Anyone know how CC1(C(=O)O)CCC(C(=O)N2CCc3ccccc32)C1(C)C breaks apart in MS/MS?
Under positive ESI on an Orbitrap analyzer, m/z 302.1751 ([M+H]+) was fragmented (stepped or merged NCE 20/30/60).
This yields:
strong (>30%): 146.0597 [C9H8NO+] 256.1695 [C17H22NO+] 284.1644 [C18H22NO2+]
medium (5-30%): 109.1008 [C8H13+] 118.0648 [C8H8N+] 128.0491 [C9H6N+] 137.0958 [C9H13O+] 302.1750 [C18H24NO3+]
weak (<5%): 67.0539 [C5H7+] 120.0440 [C7H6NO+] 120.0805 [C8H10N+]
